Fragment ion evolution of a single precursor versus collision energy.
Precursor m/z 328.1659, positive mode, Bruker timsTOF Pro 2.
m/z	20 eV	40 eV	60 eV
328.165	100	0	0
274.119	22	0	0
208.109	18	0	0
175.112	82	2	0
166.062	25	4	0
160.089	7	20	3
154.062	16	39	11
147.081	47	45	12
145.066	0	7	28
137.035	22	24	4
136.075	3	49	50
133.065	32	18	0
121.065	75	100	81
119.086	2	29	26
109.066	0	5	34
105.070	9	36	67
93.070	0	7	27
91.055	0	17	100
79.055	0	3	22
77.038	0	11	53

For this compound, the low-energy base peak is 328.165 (C18H22N3O3+) and the high-energy base peak is 91.055 (C7H7+).
Q: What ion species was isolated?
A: [M+H]+
Q: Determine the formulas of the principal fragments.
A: 274.119 C14H16N3O3+; 175.112 C12H15O+; 166.062 C7H8N3O2+; 154.062 C6H8N3O2+; 147.081 C10H11O+; 145.066 C10H9O+; 137.035 C6H5N2O2+; 136.075 C8H10NO+
Q: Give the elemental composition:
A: C18H21N3O3
Q: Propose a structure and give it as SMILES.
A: Cc1ccc(CNC(=O)c2ccc(=O)n(C)n2)c(OCC2CC2)c1
Q: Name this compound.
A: N-{[2-(cyclopropylmethoxy)-4-methylphenyl]methyl}-1-methyl-6-oxo-1,6-dihydropyridazine-3-carboxamide
